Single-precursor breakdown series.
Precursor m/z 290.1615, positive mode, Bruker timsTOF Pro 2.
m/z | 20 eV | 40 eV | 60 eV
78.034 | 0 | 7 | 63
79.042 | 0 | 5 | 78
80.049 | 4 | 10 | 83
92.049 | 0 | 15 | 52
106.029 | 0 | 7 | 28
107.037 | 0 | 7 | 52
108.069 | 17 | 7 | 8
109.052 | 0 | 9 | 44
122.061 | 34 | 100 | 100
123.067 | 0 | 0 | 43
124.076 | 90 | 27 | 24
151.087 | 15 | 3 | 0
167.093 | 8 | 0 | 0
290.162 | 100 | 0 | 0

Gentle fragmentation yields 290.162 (C14H20N5O2+) as the main ion, while stronger fragmentation makes 122.061 (C7H8NO+) the main ion.
What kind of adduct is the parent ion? [M+H]+. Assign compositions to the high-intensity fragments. 151.087 C8H11N2O+; 124.076 C7H10NO+; 122.061 C7H8NO+; 109.052 C4H5N4+; 108.069 C6H8N2+; 107.037 C4H3N4+; 106.029 C6H4NO+; 92.049 C6H6N+. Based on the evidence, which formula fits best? C14H19N5O2. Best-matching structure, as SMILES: n1n[nH]cc1C1CN(Cc2cncc(OC)c2)CC1OC.
